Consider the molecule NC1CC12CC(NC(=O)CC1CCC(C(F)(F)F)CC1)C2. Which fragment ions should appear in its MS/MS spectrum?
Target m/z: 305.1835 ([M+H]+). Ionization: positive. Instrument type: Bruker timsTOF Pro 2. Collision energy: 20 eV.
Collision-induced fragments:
SHORT	145.083 [C8H11F2+]
MEDIUM	113.108 [C6H13N2+], 165.089 [C8H12F3+], 193.083 [C9H12F3O+], 276.159 [C14H21F3NO+]
TALL	305.184 [C15H24F3N2O+], 84.082 [C5H10N+], 96.081 [C6H10N+]
